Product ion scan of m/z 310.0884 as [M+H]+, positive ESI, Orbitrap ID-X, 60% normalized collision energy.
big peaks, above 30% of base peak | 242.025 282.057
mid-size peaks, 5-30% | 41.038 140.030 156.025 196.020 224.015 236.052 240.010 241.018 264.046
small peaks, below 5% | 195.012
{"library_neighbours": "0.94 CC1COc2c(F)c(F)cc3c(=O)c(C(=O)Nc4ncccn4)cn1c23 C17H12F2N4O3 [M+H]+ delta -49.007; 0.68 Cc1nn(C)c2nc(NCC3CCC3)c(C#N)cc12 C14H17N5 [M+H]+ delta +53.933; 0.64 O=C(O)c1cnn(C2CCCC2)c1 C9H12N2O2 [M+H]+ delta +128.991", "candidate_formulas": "C12H18Cl2FN3O (+0.1 ppm), C15H13F2NO4 (-0.5 ppm), C11H18ClFN3O2P (+0.7 ppm), C9H19Cl2F2N3O2 (-3.6 ppm); 30 CHNOPSFCl formulas within 5 ppm", "formula": "C15H13F2NO4", "neutral_losses": "C2H4 (ethylene) to 282.057", "class": "Quinolines and derivatives / Quinolones and derivatives", "smiles": "CCOC(=O)c1cn2c3c(c(F)c(F)cc3c1=O)OCC2C"}
